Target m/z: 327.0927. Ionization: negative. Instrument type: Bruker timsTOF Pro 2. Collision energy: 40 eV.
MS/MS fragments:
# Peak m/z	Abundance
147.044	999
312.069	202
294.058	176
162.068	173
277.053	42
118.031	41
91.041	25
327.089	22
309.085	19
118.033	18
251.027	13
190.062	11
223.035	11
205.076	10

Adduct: [M-H]-
Formula: C16H16N4O2S
Smiles: Cc1cc(C(=O)N2CCc3sccc3C2)c2c(=O)[nH]n(C)c2n1
